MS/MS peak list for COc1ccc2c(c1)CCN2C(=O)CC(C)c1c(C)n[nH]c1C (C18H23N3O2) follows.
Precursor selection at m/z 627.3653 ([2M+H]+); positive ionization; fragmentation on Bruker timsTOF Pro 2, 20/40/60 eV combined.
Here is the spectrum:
123.092 | 525 = C7H11N2+;
150.091 | 113 = C9H12NO+;
165.103 | 122 = C9H13N2O+;
314.187 | 1000 = C18H24N3O2+
Ion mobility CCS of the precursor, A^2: 252.2
